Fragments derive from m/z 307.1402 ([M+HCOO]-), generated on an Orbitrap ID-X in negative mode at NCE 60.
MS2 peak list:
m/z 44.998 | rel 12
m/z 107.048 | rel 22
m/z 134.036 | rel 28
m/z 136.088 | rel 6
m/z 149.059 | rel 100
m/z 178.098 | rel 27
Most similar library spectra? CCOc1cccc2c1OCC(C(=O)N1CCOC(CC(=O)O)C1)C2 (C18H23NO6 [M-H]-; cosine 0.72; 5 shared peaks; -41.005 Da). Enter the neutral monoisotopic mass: 262.1430. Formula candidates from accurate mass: C8H19ClN8 (-0.5 ppm), C8H18F4N4O (+1.2 ppm), C12H22O6 (+1.4 ppm), C13H26OS2 (-1.9 ppm), C13H18N4O2 (-3.7 ppm). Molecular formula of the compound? C13H18N4O2. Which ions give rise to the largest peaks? 178.098 C9H12N3O-; 149.059 C7H7N3O-; 136.088 C7H10N3-; 134.036 C6H4N3O-; 107.048 C5H5N3-. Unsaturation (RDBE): 7. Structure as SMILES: CCN(C(C)=O)c1ccc(NC(=O)NC2CC2)cn1.
